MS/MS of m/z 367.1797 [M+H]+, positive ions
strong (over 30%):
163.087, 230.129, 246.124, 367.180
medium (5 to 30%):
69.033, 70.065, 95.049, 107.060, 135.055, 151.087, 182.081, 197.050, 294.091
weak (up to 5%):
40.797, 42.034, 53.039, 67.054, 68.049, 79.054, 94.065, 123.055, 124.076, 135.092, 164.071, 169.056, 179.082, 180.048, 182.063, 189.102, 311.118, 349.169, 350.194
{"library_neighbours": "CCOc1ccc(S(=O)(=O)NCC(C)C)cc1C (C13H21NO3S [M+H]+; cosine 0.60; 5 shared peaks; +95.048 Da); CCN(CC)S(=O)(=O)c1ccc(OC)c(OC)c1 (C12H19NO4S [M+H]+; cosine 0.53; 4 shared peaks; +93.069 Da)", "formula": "C17H26N4O3S", "fragments": "294.091 C13H16N3O3S+, 230.129 C13H16N3O+, 197.050 C9H11NO2S+, 70.065 C4H8N+, 53.039 C4H5+", "groups": "sulfonamide", "smiles": "CCn1c(C)c(-c2nc(C3CC3)no2)c(S(=O)(=O)NCC(C)C)c1C", "name": "4-(3-CYCLOPROPYL-1,2,4-OXADIAZOL-5-YL)-1-ETHYL-2,5-DIMETHYL-N-(2-METHYLPROPYL)-1H-PYRROLE-3-SULFONAMIDE", "instrument": "Orbitrap ID-X", "collision_energy": "stepped or merged NCE 20/45/60"}
